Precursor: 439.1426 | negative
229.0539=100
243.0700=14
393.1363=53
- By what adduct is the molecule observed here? [M+HCOO]-
- Monoisotopic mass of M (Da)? 394.1441
- Proposed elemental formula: C21H19FN4O3
- Proposed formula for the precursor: C22H20FN4O5-
- For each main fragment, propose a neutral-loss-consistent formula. 393.1363 C21H18FN4O3-, 243.0700 C12H8FN4O-, 229.0539 C11H6FN4O-
- Hydrogen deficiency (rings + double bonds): 14
- Translate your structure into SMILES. O=c1c2cnn(-c3ccc(F)cc3)c2ncn1CC(O)COCc1ccccc1
- MS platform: Bruker timsTOF Pro 2
- Collision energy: 20 eV
- Collision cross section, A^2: 205.4
